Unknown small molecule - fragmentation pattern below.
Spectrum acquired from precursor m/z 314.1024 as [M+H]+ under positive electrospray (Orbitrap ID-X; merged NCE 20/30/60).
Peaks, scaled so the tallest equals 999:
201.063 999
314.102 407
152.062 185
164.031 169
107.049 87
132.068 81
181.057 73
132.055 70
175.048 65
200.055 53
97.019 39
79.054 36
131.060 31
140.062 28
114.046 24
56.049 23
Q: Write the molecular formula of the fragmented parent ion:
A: C13H12F4N5+
Q: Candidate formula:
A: C13H11F4N5
Q: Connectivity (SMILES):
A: Fc1cncnc1NC1CN(c2cc(C(F)(F)F)ccn2)C1
